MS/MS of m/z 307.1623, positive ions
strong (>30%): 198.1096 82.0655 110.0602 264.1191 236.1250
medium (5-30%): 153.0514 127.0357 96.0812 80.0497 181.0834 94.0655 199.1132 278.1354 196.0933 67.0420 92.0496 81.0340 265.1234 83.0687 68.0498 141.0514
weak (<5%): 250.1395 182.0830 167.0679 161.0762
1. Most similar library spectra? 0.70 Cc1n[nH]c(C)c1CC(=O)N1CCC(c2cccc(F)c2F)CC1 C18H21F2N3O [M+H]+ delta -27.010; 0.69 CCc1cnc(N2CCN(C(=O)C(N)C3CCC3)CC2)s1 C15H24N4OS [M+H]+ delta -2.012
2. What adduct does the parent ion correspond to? [M+H]+
3. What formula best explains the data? C17H20F2N2O
4. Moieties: amide, secondary amine, benzene ring, piperidine, pyrrolidine, aryl fluoride
5. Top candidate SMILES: O=C(C1C2CNCC21)N1CCC(c2cccc(F)c2F)CC1
6. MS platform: Bruker timsTOF Pro 2
7. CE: 40 eV
8. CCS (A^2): 188.5
